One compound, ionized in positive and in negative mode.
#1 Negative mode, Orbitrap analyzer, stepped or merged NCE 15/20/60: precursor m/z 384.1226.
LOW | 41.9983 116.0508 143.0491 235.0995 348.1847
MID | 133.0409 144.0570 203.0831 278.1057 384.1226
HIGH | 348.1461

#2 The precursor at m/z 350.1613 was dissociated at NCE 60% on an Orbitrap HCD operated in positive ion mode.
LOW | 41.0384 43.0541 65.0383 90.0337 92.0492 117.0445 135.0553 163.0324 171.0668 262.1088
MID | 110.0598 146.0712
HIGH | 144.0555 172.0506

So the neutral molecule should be 349.1532 from 384.1226 as [M+Cl]-, 349.1540 from 350.1613 as [M+H]+.
Formula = C19H19N5O2
Fragments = from the [M+H]+ precursor, 172.0506 C9H6N3O+; 146.0712 C8H8N3+; 144.0555 C8H6N3+; 117.0445 C7H5N2+; 43.0541 C3H7+
Smiles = CC(C)C(=O)Nc1cccc(NC(=O)c2cccc(-c3ncn[nH]3)c2)c1
